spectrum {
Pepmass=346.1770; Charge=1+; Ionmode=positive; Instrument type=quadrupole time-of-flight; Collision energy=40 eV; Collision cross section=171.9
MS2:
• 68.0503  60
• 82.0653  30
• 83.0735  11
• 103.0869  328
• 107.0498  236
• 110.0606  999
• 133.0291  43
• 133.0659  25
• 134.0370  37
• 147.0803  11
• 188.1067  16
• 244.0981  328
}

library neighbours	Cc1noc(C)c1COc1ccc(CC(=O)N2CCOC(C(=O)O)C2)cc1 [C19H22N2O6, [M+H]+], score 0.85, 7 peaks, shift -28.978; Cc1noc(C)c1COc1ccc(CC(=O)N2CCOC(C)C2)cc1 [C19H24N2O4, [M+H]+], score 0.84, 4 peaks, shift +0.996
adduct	[M+H]+
neutral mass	345.1689
formula	C18H23N3O4
fragments	244.0981 C14H14NO3+, 133.0291 C8H5O2+, 110.0606 C6H8NO+, 107.0498 C7H7O+, 103.0869 C4H11N2O+, 82.0653 C5H8N+, 68.0503 C4H6N+
groups	amide, benzene ring
smiles	CCNC(=O)CNC(=O)Cc1ccc(OCc2c(C)noc2C)cc1
